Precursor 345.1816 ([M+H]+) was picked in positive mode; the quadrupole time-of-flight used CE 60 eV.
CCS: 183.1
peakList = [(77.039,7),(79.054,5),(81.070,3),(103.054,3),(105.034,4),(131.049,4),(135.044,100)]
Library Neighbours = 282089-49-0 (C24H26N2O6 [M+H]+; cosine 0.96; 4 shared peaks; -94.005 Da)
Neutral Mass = 344.1736
Formula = C19H24N2O4
Diagnostic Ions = 77.039 = phenyl
Groups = amide; lactam; benzene ring
Smiles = O=C1NCCCC1NC(=O)C1(c2ccc3c(c2)OCO3)CCCCC1
